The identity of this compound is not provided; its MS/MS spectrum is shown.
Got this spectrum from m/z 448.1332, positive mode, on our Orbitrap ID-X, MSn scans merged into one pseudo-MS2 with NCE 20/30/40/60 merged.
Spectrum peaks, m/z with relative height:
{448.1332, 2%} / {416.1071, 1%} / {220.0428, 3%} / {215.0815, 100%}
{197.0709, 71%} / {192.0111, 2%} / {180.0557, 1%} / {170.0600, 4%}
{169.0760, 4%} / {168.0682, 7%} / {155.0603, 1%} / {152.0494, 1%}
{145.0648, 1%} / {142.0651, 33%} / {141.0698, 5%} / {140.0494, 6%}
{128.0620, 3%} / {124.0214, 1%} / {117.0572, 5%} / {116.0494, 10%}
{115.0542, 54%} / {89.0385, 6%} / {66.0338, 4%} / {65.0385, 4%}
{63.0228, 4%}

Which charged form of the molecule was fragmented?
[M+H]+
Monoisotopic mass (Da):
447.1253
Composition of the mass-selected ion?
C24H22N3O4S+
Fragment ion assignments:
197.0709 C12H9N2O+; 140.0494 C10H6N+; 89.0385 C7H5+
Note: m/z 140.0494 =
C10H6N+
Which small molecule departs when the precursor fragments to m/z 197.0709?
C12H13NO3S
Composition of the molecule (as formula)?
C24H21N3O4S
How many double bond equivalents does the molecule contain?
16
Assign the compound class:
Benzenoids / Naphthalenes
Groups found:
ester; amide; methoxy; benzene ring; thiophene; pyrazole
Name:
METHYL 5-{1H,4H,5H-BENZO[G]INDAZOLE-3-AMIDO}-3-ETHOXY-1-BENZOTHIOPHENE-2-CARBOXYLATE
Any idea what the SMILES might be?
CCOc1c(C(=O)OC)sc2ccc(NC(=O)c3[nH]nc4c3CCc3ccccc3-4)cc12
